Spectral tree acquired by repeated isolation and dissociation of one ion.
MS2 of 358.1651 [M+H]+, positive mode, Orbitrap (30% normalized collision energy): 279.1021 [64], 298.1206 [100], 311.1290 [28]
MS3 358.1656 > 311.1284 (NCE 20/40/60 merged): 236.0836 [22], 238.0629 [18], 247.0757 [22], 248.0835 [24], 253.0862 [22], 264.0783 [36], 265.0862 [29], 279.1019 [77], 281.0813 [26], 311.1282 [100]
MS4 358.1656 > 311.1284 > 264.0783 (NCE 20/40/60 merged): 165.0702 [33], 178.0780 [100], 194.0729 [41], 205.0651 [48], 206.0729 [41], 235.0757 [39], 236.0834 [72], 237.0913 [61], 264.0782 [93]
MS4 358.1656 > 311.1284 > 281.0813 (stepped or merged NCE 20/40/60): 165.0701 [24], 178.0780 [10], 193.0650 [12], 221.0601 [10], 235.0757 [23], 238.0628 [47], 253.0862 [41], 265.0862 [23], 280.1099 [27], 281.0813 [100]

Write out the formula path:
C20H24NO5+ -(CH5NO)-> C19H19O4+ -(C2H7O)-> C17H12O3+
C20H24NO5+ -(CH5NO)-> C19H19O4+ -(C2H6)-> C17H13O4+
1. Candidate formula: C20H23NO5
2. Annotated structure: COc1cc2c(cc1O)CC1c3c(cc(OC)c(OC)c3-2)CC[N+]1(C)[O-]
3. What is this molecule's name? Rogersine beta-N-oxide
